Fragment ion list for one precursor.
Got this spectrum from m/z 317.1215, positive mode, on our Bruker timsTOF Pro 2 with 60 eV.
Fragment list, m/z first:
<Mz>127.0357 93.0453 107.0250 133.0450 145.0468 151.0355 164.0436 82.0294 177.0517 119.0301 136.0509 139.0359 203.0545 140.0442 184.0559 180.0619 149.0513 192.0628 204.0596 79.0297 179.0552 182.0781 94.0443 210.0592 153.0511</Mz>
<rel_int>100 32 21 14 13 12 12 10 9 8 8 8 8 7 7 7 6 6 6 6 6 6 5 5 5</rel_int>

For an [M+H]+ ion, the uncharged species has mass 317.1215 - 1.0073 = 316.1142 Da.
Within 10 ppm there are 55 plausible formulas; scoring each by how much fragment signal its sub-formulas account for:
C13H15F3N4O2 -1.5 ppm, 95%
C16H14F2N4O +2.1 ppm, 98%
C14H19F2N2O2P -3.2 ppm, 95%
C10H16N6O6 +3.5 ppm, 90%
Record: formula C16H14F2N4O; mass accuracy +2.1 ppm; RDBE 11; chosen by fragment support.
Identify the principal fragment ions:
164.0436 C10H6F2+, loss of C6H9N4O
151.0355 C9H5F2+, loss of C7H10N4O
140.0442 C8H6F2+, loss of C8H9N4O
139.0359 C8H5F2+, loss of C8H10N4O
136.0509 C6H6N3O+, loss of C10H9F2N
133.0450 C9H6F+, loss of C7H9FN4O
127.0357 C7H5F2+, loss of C9H10N4O
Compound: Cc1noc2ncnc(N3CCC(c4c(F)cccc4F)C3)c12; Formula: C16H14F2N4O
